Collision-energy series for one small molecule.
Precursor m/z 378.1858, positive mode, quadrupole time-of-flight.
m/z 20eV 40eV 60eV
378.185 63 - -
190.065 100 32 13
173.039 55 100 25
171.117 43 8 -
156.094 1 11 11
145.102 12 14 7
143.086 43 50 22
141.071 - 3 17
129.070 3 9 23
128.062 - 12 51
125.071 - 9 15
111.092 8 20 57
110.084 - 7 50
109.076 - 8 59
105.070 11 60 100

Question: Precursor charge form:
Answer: [M+H]+
Question: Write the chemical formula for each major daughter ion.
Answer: 171.117 C13H15+; 156.094 C12H12+; 145.102 C11H13+; 143.086 C11H11+; 141.071 C11H9+; 129.070 C10H9+; 128.062 C10H8+; 111.092 C6H11N2+
Question: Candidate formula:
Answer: C19H27N3O3S
Question: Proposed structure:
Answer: Cc1ccccc1C1(CNS(=O)(=O)c2c(C)nn(C)c2C)CCOCC1
Question: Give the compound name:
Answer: 1,3,5-trimethyl-N-{[4-(2-methylphenyl)oxan-4-yl]methyl}-1H-pyrazole-4-sulfonamide
